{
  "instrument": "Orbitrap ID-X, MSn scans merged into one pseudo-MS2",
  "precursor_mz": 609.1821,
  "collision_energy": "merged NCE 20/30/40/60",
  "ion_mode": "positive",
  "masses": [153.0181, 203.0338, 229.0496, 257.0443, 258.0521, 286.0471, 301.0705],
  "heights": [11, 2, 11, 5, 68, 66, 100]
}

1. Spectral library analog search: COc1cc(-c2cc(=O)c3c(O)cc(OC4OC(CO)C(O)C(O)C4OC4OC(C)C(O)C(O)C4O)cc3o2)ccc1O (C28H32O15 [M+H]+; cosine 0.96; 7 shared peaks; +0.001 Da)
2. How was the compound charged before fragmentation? [M+H]+
3. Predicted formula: C28H32O15
4. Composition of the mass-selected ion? C28H33O15+
5. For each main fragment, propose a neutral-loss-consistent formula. 301.0705 C16H13O6+, 286.0471 C15H10O6+, 258.0521 C14H10O5+
6. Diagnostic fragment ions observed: 153.0181 = flavonoid A-ring RDA ion (1,3A+)
7. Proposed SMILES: COc1ccc(-c2cc(=O)c3c(O)cc(OC4OC(CO)C(O)C(O)C4OC4OC(C)C(O)C(O)C4O)cc3o2)cc1O
8. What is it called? Neodiosmin
9. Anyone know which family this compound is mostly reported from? Rutaceae
